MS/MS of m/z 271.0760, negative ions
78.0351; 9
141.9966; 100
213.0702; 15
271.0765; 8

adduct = [M-H]-
formula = C11H16N2O4S
fragments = 213.0702 C9H13N2O2S-; 141.9966 C5H4NO2S-; 78.0351 C5H4N-
smiles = CCC(C)N(CC(=O)O)S(=O)(=O)c1cccnc1
instrument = Bruker timsTOF Pro 2
collision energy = 20 eV
ccs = 224.3
